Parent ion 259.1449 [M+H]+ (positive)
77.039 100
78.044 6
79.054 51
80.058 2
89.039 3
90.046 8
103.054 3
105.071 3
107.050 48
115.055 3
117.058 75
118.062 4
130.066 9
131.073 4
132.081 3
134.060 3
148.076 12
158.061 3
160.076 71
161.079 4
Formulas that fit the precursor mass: C10H21F3N2S (-0.5 ppm), C12H19FN2O3 (-1.3 ppm), C15H18N2O2 (+3.1 ppm), C10H19ClN6 (+6.4 ppm); 14 CHNOPSFCl formulas within 10 ppm
Neutral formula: C15H18N2O2
Motif-indicating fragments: 77.039 = phenyl
Output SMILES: C=CCCC(=O)NCCc1nc2c(C)cccc2o1
Which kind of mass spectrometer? Bruker timsTOF Pro 2
Energy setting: 60 eV
CCS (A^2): 158.5
